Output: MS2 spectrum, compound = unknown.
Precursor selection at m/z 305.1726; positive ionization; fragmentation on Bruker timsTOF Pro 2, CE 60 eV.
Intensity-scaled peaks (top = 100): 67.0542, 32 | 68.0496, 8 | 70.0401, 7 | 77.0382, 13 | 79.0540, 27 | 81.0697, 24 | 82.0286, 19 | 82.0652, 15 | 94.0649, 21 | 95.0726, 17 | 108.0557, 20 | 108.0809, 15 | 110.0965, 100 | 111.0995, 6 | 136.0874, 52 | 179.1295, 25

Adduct [M+H]+ -> M = 305.1726 - 1.0073 = 304.1653 Da
23 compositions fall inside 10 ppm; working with C14H20N6O2 (+1.8 ppm; RDBE 8).
Reading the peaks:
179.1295 C9H15N4+, loss of C5H6N2O2
136.0874 C7H10N3+, loss of C7H11N3O2
110.0965 C7H12N+, loss of C7H9N5O2
94.0649 C6H8N+, loss of C8H13N5O2
81.0697 C6H9+, loss of C8H12N6O2
79.0540 C6H7+, loss of C8H14N6O2
67.0542 C5H7+, loss of C9H14N6O2
The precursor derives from N-(3-methyl-1,2-oxazol-5-yl)-2-{3-[(1H-1,2,4-triazol-1-yl)methyl]piperidin-1-yl}acetamide (C14H20N6O2), SMILES Cc1cc(NC(=O)CN2CCCC(Cn3cncn3)C2)on1.
Chiral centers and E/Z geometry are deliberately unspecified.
